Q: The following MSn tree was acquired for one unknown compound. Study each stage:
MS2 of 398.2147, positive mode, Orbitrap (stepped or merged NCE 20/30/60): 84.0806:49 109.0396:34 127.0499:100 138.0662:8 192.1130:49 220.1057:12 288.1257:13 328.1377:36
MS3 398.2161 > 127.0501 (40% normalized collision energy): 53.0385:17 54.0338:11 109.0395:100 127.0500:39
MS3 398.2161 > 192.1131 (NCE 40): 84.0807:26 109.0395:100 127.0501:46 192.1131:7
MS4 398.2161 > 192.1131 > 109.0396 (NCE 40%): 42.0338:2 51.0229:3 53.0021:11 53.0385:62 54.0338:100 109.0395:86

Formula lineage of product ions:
C19H27F3N5O+ -(C9H13F3N2)-> C10H14N3O+ -(C5H9N)-> C5H5N2O+
adduct	[M+H]+
formula	C19H26F3N5O
smiles	CCC(CC)n1nc(C)cc1C(=O)N1CCCC(n2ccc(C(F)(F)F)n2)C1
